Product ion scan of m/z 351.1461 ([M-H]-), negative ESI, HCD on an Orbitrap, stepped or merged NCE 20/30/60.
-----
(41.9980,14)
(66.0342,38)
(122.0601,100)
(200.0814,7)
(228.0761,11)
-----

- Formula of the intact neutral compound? C19H20N4O3
- Are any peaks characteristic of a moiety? 41.9980 = cyanate
- In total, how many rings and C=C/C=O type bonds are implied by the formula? 12
- Predicted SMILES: O=C(NCC(O)c1ccc(-n2cccn2)cc1)c1noc2c1CCCC2
